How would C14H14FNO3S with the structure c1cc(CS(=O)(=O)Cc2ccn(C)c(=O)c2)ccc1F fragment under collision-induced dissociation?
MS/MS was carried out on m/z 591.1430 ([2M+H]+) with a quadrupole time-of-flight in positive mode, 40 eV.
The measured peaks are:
s above 30% of base peak: 296.075
m 5-30%: 123.069
CCS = 224.8
